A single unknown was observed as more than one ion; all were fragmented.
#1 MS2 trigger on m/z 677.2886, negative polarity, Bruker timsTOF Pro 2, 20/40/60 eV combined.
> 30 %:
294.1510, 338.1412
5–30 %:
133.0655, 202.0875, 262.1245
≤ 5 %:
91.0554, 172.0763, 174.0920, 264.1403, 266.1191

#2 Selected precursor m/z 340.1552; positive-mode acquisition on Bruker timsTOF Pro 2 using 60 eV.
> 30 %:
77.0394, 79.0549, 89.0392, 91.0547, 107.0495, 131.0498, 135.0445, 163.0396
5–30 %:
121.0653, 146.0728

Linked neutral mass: 339.1479 from 677.2886 as [2M-H]-; 339.1479 from 340.1552 as [M+H]+
formula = C20H21NO4
fragments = from the [2M-H]- precursor, 338.1412 C20H20NO4-; 294.1510 C19H20NO2-; 262.1245 C18H16NO-; 202.0875 C12H12NO2-; 133.0655 C9H9O-
smiles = COc1cccc(C2CCCN2C(=O)c2cccc(CC(=O)O)c2)c1
